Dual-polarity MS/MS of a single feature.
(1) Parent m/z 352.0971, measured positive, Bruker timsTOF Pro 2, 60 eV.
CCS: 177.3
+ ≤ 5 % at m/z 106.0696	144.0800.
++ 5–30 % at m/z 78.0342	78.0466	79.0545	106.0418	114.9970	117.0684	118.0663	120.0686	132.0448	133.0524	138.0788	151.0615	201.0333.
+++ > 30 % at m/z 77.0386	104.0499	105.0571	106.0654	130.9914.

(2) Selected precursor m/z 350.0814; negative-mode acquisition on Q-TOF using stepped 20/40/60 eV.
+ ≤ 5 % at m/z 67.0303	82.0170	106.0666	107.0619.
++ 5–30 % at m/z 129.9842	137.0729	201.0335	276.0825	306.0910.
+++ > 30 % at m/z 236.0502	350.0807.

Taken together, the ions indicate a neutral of 351.0898 from 352.0971 as [M+H]+; 351.0887 from 350.0814 as [M-H]-.
Give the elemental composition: C15H17N3O5S
Which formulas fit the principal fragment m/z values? from the [M+H]+ precursor, 130.9914 C3H3N2O2S+, 106.0654 C7H8N+, 105.0571 C7H7N+, 104.0499 C7H6N+, 77.0386 C6H5+
Tentative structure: Cc1ccc(NS(=O)(=O)c2cnn(C3CCOC3)c2)cc1C(=O)O
